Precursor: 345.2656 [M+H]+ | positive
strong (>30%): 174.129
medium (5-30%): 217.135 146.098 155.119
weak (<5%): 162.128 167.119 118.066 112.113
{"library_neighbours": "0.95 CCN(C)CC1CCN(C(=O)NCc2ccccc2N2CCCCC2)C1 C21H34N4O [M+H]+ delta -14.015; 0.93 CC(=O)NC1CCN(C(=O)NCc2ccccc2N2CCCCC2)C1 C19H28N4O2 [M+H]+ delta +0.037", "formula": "C20H32N4O", "fragments": "217.135 C13H17N2O+; 174.129 C12H16N+; 162.128 C11H16N+; 155.119 C8H15N2O+; 146.098 C10H12N+", "smiles": "NCCC1CCCN(C(=O)NCc2ccccc2N2CCCCC2)C1", "name": "3-(2-aminoethyl)-N-{[2-(piperidin-1-yl)phenyl]methyl}piperidine-1-carboxamide", "instrument": "Bruker timsTOF Pro 2", "collision_energy": "40 eV", "ccs": "184.1"}
